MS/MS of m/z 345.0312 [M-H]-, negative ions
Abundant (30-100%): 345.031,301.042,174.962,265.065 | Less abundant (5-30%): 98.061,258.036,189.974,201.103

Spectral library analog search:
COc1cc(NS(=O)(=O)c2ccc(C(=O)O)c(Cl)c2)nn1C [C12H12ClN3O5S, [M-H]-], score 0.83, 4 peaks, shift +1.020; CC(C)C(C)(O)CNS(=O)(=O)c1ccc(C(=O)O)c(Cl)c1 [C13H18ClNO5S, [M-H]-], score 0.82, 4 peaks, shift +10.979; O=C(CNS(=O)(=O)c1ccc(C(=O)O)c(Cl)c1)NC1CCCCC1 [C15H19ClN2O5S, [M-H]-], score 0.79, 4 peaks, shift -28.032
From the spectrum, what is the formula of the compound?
C13H15ClN2O5S
What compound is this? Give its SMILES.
NC(=O)C1CCCN(S(=O)(=O)c2ccc(C(=O)O)cc2Cl)C1
Instrument:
Orbitrap ID-X
Collision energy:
20% (normalized)
